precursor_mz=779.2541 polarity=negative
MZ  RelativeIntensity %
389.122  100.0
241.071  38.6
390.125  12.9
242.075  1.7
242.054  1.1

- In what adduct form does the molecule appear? [2M-H]-
- What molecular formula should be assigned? C19H17F3N4O2
- Give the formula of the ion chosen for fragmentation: C38H33F6N8O4-
- Peak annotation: 241.071 C10H8F3N4-
- What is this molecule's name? 2-(2-methoxyphenyl)-N-[(4H-1,2,4-triazol-3-yl)[3-(trifluoromethyl)phenyl]methyl]acetamide
- Compound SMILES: COc1ccccc1CC(=O)NC(c1cccc(C(F)(F)F)c1)c1nnc[nH]1
- Instrument: Bruker timsTOF Pro 2
- Energy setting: stepped 20/40/60 eV
- CCS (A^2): 261.1
